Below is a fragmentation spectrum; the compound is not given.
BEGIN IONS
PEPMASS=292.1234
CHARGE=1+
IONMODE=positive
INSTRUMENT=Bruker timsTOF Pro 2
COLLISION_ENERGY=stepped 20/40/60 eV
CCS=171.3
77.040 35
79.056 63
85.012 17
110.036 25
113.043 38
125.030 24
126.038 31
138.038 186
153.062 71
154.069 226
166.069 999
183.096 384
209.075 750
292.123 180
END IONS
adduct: [M+H]+
neutral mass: 291.1154
precursor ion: C13H18N5OS+
fragments: 209.075 C10H13N2OS+, 183.096 C9H15N2S+, 166.069 C9H12NS+
formula: C13H17N5OS
rdbe: 8
groups: urea; pyrazole; thiazole
smiles: O=C(NCCc1nc2c(s1)CCCC2)Nc1cn[nH]c1
